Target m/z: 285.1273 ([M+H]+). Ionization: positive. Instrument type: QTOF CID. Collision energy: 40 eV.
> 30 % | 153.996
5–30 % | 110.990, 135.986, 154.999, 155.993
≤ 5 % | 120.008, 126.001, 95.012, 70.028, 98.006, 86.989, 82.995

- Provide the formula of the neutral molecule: C13H20N2O3S
- Proposed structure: CCCCC(COC)NC(=O)c1cc(C(N)=O)cs1
- Compound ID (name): N2-(1-methoxyhexan-2-yl)thiophene-2,4-dicarboxamide
